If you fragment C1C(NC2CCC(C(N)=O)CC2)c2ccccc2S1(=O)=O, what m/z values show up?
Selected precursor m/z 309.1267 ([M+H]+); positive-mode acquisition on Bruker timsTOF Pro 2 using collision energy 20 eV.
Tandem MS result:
83.086 58 C6H11+
95.061 21 C5H7N2+
126.092 999 C7H12NO+
153.067 24
167.017 22 C8H7O2S+
184.043 62 C8H10NO2S+
309.127 91 C15H21N2O3S+
Collision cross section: 172.4
